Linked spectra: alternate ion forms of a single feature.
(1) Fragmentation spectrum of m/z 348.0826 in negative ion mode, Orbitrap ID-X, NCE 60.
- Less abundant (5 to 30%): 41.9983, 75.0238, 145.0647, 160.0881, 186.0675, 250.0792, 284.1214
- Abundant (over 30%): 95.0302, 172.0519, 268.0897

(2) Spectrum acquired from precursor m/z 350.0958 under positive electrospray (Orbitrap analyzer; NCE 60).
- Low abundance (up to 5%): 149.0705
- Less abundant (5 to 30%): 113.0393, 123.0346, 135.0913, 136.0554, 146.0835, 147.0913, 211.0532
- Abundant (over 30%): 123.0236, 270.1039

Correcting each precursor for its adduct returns 349.0899 from 348.0826 as [M-H]-, 349.0885 from 350.0958 as [M+H]+.
Formula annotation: C16H16FN3O3S
Identify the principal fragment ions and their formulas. from the [M-H]- precursor, 268.0897 C15H11FN3O-; 250.0792 C15H9FN3-; 95.0302 C6H4F-; 75.0238 C6H3-; 41.9983 CNO-
2D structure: Cc1cc2c(cc1NC(=O)c1cccc(F)c1)N(C)S(=O)(=O)N2C
